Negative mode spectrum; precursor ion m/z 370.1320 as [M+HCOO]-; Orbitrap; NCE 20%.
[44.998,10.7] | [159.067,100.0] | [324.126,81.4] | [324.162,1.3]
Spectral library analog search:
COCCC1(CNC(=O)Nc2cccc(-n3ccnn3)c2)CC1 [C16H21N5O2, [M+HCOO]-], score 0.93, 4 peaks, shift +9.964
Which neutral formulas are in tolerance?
C10H24N5O3PS (+0.2 ppm), C17H16FN5O (-0.3 ppm), C11H21ClF5N3 (-1.9 ppm), C14H22F3NO2S (+4.5 ppm); 19 CHNOPSFCl formulas within 5 ppm
Proposed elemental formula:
C17H16FN5O
Composition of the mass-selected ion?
C18H17FN5O3-
Annotate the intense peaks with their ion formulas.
324.126 C17H15FN5O-
What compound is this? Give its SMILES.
O=C(NCCc1ccc(F)cc1)c1ccc2nnc(C3CC3)n2n1
